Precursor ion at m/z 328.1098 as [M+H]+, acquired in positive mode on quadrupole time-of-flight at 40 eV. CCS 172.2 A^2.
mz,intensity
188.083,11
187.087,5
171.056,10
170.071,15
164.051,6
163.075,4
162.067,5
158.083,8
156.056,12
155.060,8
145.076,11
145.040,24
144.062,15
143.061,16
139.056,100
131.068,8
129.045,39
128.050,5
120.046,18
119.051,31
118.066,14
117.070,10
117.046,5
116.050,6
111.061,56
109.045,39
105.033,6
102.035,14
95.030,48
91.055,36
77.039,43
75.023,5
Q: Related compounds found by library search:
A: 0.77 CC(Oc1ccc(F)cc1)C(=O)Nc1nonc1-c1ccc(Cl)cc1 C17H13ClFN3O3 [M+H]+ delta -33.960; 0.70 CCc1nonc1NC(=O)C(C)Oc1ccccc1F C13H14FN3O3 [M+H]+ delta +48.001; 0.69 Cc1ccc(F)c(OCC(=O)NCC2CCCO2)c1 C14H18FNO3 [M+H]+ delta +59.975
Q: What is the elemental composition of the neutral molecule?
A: C17H14FN3O3
Q: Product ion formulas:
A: 170.071 C10H8N3+, 145.040 C8H5N2O+, 139.056 C8H8FO+, 111.061 C7H8F+, 109.045 C7H6F+, 95.030 C6H4F+, 91.055 C7H7+, 77.039 C6H5+
Q: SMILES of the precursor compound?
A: c1cccc(-c2nonc2NC(=O)C(C)Oc2ccc(F)cc2)c1
